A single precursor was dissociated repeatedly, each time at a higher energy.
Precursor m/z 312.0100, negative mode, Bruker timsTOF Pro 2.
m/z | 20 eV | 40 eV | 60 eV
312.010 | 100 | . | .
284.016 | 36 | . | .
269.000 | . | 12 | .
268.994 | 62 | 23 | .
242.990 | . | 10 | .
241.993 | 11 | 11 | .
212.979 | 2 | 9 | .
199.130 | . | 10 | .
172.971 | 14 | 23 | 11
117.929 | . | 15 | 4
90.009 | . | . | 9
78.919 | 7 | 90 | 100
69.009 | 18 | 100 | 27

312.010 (C10H11BrN5O2-) rules the low-energy spectrum, and 78.919 (Br-) rules the high-energy one.
- State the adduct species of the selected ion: [M-H]-
- Which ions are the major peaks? 284.016 C9H11BrN5O-; 241.993 C8H9BrN3O-; 172.971 C5H6BrN2-; 78.919 Br-; 69.009 C2HN2O-
- Determine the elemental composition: C10H12BrN5O2
- Enter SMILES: c1(Br)c(CC)n[nH]c1C(=O)N(C)Cc1ncon1
